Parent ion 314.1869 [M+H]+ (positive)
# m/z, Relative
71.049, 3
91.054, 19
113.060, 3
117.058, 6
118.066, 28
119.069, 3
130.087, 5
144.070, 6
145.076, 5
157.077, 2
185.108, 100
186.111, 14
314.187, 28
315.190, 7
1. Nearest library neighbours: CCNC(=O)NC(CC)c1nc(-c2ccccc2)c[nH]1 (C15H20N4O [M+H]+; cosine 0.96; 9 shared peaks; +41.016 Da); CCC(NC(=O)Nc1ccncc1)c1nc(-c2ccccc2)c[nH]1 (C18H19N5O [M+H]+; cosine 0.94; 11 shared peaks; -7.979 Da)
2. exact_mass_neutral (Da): 313.1790
3. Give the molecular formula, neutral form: C18H23N3O2
4. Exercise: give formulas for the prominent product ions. 185.108 C12H13N2+, 144.070 C9H8N2+, 130.087 C6H12NO2+
5. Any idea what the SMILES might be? CCC(NC(=O)CC1CCCO1)c1nc(-c2ccccc2)c[nH]1
6. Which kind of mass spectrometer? Bruker timsTOF Pro 2
7. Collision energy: stepped 20/40/60 eV
8. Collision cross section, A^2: 178.9
